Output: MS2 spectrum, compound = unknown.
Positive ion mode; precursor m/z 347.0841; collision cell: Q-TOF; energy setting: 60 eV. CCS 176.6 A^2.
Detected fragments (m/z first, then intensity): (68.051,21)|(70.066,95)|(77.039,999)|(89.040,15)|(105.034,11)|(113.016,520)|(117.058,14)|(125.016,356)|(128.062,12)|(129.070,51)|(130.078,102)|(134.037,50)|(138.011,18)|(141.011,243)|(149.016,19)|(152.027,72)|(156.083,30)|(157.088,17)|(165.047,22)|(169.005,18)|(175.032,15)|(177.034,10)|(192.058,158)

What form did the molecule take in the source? [M+H]+
Annotated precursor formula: C14H20ClN2O4S+
Peak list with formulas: 192.058 C11H11ClN+, 141.011 C7H6ClO+, 125.016 C7H6Cl+, 113.016 C6H6Cl+, 77.039 C6H5+
Determine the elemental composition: C14H19ClN2O4S
Structure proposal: CCNS(=O)(=O)C1CCN(C(C(=O)O)c2cccc(Cl)c2)C1
